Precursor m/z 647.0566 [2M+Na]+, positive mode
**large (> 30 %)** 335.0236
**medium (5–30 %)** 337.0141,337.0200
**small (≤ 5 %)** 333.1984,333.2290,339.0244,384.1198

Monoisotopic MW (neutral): 312.0335. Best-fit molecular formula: C13H13ClN2O3S. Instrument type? Bruker timsTOF Pro 2. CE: 20 eV.
